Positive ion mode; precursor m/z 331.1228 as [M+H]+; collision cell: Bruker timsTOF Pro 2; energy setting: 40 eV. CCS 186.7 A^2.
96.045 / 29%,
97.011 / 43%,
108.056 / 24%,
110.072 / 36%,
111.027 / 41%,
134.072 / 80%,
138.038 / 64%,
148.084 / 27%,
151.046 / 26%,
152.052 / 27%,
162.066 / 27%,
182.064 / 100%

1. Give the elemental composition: C16H18N4O2S
2. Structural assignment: Cn1cc(-c2cc(CN3CCOC(c4ccsc4)C3)on2)cn1
